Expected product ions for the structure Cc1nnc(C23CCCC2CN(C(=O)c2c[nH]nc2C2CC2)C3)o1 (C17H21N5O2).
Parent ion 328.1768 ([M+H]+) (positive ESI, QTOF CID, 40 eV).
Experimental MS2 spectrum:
strong (>30%): 135.056 194.130 107.061 80.050
medium (5-30%): 165.103 151.088 110.097
weak (<5%): 152.119
CCS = 177.1
